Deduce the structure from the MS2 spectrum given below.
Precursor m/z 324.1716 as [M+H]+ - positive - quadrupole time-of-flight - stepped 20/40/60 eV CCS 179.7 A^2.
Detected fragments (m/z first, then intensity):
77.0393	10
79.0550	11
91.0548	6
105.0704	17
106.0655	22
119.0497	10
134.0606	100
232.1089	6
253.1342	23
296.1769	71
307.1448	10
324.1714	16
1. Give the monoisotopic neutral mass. 323.1634
2. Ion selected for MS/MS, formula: C19H22N3O2+
3. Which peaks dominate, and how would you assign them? 296.1769 C18H22N3O+; 253.1342 C16H17N2O+; 134.0606 C8H8NO+; 106.0655 C7H8N+; 105.0704 C8H9+
4. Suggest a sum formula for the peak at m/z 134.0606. C8H8NO+
5. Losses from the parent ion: CO (carbon monoxide) to 296.1769
6. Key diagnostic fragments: 91.0548 = benzyl/tropylium; 77.0393 = phenyl
7. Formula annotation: C19H21N3O2
8. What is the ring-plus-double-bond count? 11
9. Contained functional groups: amide; lactam; tertiary amine; benzene ring; piperazine
10. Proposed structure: Cc1ccccc1C1C(=O)NCCN1Cc1cccc(C(N)=O)c1
11. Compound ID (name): 3-{[2-(2-methylphenyl)-3-oxopiperazin-1-yl]methyl}benzamide
